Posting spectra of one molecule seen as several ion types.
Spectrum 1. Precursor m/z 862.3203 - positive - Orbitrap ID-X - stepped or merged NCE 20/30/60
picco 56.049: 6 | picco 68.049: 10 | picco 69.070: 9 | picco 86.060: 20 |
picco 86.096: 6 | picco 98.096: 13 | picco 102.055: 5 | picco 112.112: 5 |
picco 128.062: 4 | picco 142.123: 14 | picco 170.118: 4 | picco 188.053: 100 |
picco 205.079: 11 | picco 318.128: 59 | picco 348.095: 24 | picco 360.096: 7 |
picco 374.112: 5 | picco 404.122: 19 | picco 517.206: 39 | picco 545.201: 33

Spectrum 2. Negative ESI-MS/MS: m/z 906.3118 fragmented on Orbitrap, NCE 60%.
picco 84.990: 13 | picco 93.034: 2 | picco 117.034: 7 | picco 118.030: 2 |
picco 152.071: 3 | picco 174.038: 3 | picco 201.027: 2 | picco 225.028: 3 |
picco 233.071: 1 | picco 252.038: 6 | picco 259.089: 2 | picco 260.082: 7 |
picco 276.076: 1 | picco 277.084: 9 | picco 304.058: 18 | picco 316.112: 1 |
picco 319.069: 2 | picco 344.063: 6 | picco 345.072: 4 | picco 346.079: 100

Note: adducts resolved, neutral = 861.3130 from 862.3203 as [M+H]+, 861.3136 from 906.3118 as [M+HCOO]-.
{"formula": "C43H46F3N7O7S", "fragments": "from the [M+HCOO]- precursor, 84.990 CF3O-", "smiles": "Cc1ncsc1-c1ccc(CNC(=O)C2CC(O)CN2C(=O)C(NC(=O)COCCOc2ccc(-c3cc(Nc4ccc(OC(F)(F)F)cc4)ncn3)cc2)C(C)(C)C)cc1"}
